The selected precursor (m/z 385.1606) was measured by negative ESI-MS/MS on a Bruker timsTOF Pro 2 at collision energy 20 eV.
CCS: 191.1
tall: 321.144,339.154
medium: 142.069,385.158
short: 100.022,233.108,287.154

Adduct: [M+HCOO]-
Formula: C17H25FN2O2S
Fragments: 339.154 C17H24FN2O2S-, 321.144 C17H22FN2OS-, 142.069 C7H12NS-
Neutral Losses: CH2O2 (formic acid from the adduct) to 339.154
Smiles: CC(C)(CNC(=O)CCc1cccc(F)c1)N1CCS(=O)CC1
